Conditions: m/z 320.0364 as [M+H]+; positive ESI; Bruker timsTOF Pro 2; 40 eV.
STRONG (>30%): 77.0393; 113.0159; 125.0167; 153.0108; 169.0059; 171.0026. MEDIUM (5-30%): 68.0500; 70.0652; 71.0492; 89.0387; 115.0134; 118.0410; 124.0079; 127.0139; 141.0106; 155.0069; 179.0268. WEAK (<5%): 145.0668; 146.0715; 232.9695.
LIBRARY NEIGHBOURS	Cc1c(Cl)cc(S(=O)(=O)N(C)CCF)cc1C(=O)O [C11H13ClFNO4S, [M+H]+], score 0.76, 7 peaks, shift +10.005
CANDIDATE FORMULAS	C13H10ClN5OS (-1.1 ppm), C10H8ClF2N5O3 (+2.4 ppm), C12H14ClNO5S (+3.1 ppm); 76 CHNOPSFCl formulas within 10 ppm
FORMULA	C12H14ClNO5S
SMILES	O=S(=O)(c1cc(Cl)c(C)c(C(=O)O)c1)N1CCC1CO
NAME	3-chloro-5-{[2-(hydroxymethyl)azetidin-1-yl]sulfonyl}-2-methylbenzoic acid
